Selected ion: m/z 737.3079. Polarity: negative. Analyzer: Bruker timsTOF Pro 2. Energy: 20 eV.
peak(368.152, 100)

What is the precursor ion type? [2M-H]-. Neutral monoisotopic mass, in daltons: 369.1576. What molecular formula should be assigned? C21H23NO5. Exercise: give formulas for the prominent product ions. 368.152 C21H22NO5-. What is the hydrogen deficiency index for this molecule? 11.
